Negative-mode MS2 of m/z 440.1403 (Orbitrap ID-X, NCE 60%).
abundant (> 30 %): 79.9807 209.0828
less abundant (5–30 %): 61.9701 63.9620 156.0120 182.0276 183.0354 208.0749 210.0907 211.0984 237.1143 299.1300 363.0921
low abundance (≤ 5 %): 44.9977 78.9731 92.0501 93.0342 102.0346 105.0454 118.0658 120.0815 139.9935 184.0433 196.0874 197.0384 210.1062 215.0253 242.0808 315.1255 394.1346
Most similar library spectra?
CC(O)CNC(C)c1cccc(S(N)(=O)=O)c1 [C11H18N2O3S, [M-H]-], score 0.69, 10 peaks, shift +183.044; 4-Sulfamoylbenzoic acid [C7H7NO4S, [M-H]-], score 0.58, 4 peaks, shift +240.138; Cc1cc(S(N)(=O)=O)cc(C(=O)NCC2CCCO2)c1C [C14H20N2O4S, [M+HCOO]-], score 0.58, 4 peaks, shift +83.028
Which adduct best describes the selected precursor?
[M+HCOO]-
Identify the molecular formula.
C20H21N5O2S
Exercise: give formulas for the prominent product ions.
363.0921 C19H15N4O2S-; 299.1300 C19H15N4-; 209.0828 C12H9N4-; 182.0276 C8H8NO2S-; 79.9807 H2NO2S-
Canonical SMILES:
CC(Nc1nc(-c2cccnc2)nc2c1CCC2)c1cccc(S(N)(=O)=O)c1
